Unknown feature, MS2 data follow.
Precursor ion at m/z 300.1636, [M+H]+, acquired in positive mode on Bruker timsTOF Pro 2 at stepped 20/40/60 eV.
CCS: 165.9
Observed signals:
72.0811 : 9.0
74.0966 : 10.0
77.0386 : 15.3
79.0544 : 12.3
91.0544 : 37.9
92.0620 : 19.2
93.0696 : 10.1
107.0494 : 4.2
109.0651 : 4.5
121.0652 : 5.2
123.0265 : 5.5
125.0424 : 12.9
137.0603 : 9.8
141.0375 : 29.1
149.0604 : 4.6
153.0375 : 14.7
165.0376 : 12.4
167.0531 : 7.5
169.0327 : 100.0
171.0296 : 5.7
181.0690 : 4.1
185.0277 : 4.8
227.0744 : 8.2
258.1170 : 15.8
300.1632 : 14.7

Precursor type [M+H]+; M(neutral) = 300.1636 - 1.0073 = 299.1563 Da.
10 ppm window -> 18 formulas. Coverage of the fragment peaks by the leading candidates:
C8H25N7OS2 +0.4 ppm, 45%
C13H19F2N5O +1.9 ppm, 71%
C15H25NO3S +2.7 ppm, 98%
C16H18FN5 +5.7 ppm, 66%
The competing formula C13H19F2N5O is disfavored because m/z 125.0424, explained by C15H25NO3S as C7H9S+, is not a subformula ion of it.
Assigned: C15H25NO3S; ppm error +2.7; rings + double bonds 4.
Candidate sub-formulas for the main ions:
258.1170 C12H20NO3S+, loss of propene (C3H6)
169.0327 C8H9O2S+, loss of C7H17NO
153.0375 C8H9OS+, loss of C7H17NO2
141.0375 C7H9OS+, loss of C8H17NO2
92.0620 C7H8+, loss of C8H18NO3S
91.0544 C7H7+, loss of C8H19NO3S
77.0386 C6H5+, loss of C9H21NO3S; phenyl
Give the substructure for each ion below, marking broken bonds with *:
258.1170 *Oc1cc(C)c(C)cc1S(=O)(=O)N(CC)CC
169.0327 *c1cc(C)c(C)cc1S(*)(=O)=O
Assigned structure CCCOc1cc(C)c(C)cc1S(=O)(=O)N(CC)CC; molecular formula C15H25NO3S.
